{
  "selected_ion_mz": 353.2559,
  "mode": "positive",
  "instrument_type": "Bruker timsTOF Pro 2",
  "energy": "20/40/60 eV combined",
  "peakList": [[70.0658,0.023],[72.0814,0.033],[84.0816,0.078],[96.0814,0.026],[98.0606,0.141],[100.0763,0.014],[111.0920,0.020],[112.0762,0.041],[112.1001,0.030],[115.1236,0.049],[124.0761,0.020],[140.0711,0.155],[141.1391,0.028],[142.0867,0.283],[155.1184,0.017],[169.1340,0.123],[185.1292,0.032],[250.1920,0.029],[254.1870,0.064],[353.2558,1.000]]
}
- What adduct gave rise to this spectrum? [M+H]+
- Composition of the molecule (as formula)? C18H32N4O3
- Deduced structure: O=C(CN1CCCN(CC(O)CN2CCCC2=O)CC1)N1CCCC1
